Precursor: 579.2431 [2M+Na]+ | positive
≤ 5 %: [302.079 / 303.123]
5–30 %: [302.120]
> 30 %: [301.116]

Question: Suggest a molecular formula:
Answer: C14H18N2O4
Question: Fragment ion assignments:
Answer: 301.116 C14H18N2NaO4+
Question: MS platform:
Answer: Bruker timsTOF Pro 2
Question: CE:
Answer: 20/40/60 eV combined
Question: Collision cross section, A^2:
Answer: 225.5
